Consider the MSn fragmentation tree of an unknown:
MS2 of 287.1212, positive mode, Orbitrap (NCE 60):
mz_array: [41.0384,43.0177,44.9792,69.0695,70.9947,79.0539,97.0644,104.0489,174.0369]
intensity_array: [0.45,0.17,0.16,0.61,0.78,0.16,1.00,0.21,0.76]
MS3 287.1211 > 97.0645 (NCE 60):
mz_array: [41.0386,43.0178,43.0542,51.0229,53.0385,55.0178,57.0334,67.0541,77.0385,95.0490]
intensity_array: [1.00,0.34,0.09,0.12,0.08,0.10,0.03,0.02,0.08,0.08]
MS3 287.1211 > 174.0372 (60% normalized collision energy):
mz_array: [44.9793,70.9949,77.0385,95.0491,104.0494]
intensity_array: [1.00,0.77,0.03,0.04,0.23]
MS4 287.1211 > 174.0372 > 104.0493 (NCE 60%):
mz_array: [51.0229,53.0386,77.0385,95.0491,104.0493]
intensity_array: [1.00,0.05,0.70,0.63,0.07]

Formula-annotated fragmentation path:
C16H19N2OS+ -(C10H10N2S)-> C6H9O+
C16H19N2OS+ -(C6H11NO)-> C10H8NS+
What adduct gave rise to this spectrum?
[M+H]+
Deduce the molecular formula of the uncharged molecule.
C16H18N2OS
SMILES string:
CC1(C)CC1C(=O)NCc1csc(-c2ccccc2)n1
